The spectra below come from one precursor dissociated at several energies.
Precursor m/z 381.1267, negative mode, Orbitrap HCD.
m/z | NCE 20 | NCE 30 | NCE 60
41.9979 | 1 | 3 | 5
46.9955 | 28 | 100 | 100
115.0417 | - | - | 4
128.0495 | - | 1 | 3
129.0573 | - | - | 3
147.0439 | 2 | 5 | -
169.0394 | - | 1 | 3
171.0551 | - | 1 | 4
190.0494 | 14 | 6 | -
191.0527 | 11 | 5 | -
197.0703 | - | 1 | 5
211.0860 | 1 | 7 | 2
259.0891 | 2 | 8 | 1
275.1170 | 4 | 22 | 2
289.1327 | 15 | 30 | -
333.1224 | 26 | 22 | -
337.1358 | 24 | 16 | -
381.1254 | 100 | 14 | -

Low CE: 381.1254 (C21H21N2O3S-) most intense. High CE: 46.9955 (CH3S-) most intense.
In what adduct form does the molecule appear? [M-H]-
Major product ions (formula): 337.1358 C20H21N2OS-, 333.1224 C20H17N2O3-, 289.1327 C19H17N2O-, 275.1170 C18H15N2O-, 46.9955 CH3S-
Which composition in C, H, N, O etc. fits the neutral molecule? C21H22N2O3S
SMILES: CSCCC(NC(=O)c1ccc2ccn(Cc3ccccc3)c2c1)C(=O)O
